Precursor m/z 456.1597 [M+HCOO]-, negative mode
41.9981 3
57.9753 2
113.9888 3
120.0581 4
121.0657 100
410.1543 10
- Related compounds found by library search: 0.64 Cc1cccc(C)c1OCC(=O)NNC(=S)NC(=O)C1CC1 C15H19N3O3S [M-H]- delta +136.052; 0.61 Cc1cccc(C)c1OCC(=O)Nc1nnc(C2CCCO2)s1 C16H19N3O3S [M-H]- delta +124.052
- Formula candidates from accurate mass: C22H25N3O3S (-0.4 ppm), C21H27ClFNO4 (+0.6 ppm), C18H28ClF2NO5 (-2.2 ppm), C19H26FN3O4S (-3.2 ppm), C12H26ClF4N7S (+4.8 ppm); 68 CHNOPSFCl formulas within 5 ppm
- Formula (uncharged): C22H25N3O3S
- Key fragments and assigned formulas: 410.1543 C22H24N3O3S-, 121.0657 C8H9O-, 120.0581 C8H8O-, 113.9888 C3H2N2OS-, 41.9981 CNO-
- List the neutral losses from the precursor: CH2O2 (formic acid from the adduct) to 410.1543
- Which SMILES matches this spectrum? Cc1cc(C)c(NC(=O)CSc2nnc(COc3c(C)cccc3C)o2)c(C)c1
- Known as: 2-({5-[(2,6-dimethylphenoxy)methyl]-1,3,4-oxadiazol-2-yl}sulfanyl)-N-(2,4,6-trimethylphenyl)acetamide
- Which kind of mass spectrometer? Orbitrap ID-X, MSn scans merged into one pseudo-MS2
- Energy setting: NCE 15/20/40/60 merged
